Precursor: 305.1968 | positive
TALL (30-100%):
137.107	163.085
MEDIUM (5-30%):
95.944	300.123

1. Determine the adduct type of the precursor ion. [M+H]+
2. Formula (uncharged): C16H24N4O2
3. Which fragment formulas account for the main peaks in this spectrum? 163.085 C9H11N2O+; 137.107 C8H13N2+
4. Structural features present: amide, urea, pyridine, pyrrolidine
5. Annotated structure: CCC(=O)N1CCC(NC(=O)Nc2c(C)cc(C)nc2C)C1
6. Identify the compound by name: 3-(1-propanoylpyrrolidin-3-yl)-1-(2,4,6-trimethylpyridin-3-yl)urea
7. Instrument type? Bruker timsTOF Pro 2
8. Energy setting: 20 eV
9. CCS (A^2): 247.0
